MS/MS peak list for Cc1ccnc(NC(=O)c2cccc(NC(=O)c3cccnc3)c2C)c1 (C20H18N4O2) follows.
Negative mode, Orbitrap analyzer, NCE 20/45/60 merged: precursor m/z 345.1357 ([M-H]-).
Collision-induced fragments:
41.9980 13
107.0609 17
121.0401 15
132.0447 3
133.0401 6
193.0763 29
211.0871 3
223.0868 3
237.0662 10
266.0926 12
327.1244 4
345.1355 100
